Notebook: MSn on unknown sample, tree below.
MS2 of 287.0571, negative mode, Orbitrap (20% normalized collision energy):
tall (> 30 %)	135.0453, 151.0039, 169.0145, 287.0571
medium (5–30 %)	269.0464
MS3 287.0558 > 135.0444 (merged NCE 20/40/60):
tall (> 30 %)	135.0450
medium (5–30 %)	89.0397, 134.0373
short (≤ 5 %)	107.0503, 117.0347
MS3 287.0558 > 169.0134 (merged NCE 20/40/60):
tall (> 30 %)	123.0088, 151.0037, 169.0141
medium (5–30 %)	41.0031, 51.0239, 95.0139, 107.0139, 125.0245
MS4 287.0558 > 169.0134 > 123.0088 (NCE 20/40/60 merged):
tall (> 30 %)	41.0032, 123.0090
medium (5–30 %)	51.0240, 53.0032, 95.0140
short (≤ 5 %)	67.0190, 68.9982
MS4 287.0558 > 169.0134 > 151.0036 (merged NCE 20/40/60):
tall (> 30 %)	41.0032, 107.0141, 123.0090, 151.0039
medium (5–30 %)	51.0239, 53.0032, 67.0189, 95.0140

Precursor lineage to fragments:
C15H11O6- -(C7H4O4)-> C8H7O2-
{"adduct": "[M-H]-", "formula": "C15H12O6", "class": "Chalcones and dihydrochalcones", "smiles": "O=C(C=Cc1ccc(O)c(O)c1)c1ccc(O)c(O)c1O", "name": "Okanin", "reported_from": "Cacia confusa, Acacia confusa, Bidens pilosa and 11 more"}
